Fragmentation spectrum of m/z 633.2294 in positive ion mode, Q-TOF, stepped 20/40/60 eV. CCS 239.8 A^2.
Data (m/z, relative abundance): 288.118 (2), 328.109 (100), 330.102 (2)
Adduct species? [2M+Na]+. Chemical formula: C15H19N3O2S. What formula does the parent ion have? C30H38N6NaO4S2+.
